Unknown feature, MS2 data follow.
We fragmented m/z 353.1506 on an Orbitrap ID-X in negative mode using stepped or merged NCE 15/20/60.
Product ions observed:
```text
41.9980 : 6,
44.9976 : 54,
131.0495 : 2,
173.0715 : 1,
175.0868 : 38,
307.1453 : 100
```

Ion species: [M+HCOO]-. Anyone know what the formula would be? C19H20N2O2. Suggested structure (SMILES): C(Cc1ccccc1)C(=O)Nc1cccc(N2CCCC2=O)c1.
